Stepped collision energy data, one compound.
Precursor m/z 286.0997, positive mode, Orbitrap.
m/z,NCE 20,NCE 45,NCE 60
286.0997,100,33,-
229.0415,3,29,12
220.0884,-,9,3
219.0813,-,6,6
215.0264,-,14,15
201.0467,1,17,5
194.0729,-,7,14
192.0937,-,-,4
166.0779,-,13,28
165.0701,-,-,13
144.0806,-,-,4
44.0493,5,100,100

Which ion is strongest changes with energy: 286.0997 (C17H17ClNO+) at the low end, 44.0493 (C2H6N+) at the high end.
ADDUCT: [M+H]+
FRAGMENTS: 229.0415 C14H10ClO+, 215.0264 C13H8ClO+, 201.0467 C13H10Cl+, 194.0729 C11H13ClN+, 166.0779 C13H10+, 165.0701 C13H9+, 44.0493 C2H6N+
FORMULA: C17H16ClNO
CLASS: Dibenzoxepines
SMILES: CN1CC2c3ccccc3Oc3ccc(Cl)cc3C2C1
NAME: Asenapine
